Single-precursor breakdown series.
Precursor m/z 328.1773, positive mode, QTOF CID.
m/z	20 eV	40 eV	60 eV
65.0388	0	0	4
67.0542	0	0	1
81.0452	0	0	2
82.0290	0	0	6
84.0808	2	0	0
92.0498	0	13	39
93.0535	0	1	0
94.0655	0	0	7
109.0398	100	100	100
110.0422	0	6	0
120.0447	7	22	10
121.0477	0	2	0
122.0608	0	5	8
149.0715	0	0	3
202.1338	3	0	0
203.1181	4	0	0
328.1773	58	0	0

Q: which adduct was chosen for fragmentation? [M+H]+
Peak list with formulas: 120.0447 C7H6NO+; 109.0398 C5H5N2O+; 92.0498 C6H6N+
What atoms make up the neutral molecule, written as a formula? C17H21N5O2
Structure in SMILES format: Cc1ccc(C(=O)N2CCC(NC(=O)c3cnn(C)c3)CC2)cn1
